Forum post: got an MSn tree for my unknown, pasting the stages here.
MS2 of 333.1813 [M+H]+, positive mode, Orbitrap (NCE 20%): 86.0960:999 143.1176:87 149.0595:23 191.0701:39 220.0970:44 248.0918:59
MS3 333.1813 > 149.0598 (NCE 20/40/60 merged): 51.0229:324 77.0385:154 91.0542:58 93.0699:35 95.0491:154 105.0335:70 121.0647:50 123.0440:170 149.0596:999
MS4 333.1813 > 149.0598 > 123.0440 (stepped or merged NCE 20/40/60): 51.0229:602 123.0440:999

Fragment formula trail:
C18H25N2O4+ -(C9H16N2O2)-> C9H9O2+ -(C2H2)-> C7H7O2+
So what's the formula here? C18H24N2O4
Tentative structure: c1(CCC(=O)NCC(=O)N2CCCCC2)ccc2c(c1)OCCO2
